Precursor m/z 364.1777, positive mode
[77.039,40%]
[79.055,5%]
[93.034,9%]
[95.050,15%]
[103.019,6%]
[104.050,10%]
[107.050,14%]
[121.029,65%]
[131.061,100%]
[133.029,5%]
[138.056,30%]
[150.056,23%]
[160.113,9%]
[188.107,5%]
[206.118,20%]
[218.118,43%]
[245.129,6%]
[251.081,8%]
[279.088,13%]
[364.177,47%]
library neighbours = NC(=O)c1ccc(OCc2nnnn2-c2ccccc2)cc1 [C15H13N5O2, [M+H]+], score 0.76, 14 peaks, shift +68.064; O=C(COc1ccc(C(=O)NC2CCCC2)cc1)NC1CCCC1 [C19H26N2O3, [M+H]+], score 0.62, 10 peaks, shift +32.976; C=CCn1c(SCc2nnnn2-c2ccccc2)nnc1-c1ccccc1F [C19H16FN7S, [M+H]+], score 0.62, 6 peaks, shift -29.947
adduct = [M+H]+
neutral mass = 363.1695
formula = C20H21N5O2
smiles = O=C(NC1CCCC1)c1ccc(OCc2nnnn2-c2ccccc2)cc1
instrument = Bruker timsTOF Pro 2
collision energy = stepped 20/40/60 eV
ccs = 200.6
